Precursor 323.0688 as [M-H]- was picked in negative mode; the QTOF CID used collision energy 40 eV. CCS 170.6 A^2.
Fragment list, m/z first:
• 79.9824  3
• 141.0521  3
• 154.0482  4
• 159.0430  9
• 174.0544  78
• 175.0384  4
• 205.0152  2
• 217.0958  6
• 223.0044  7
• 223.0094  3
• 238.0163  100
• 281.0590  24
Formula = C12H15F3N2O3S
Fragments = 281.0590 C10H12F3N2O2S-, 238.0163 C8H7F3NO2S-, 159.0430 C8H6F3-
Smiles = CC(=O)NCCNS(=O)(=O)c1ccc(C)c(C(F)(F)F)c1
Name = N-{2-[4-methyl-3-(trifluoromethyl)benzenesulfonamido]ethyl}acetamide
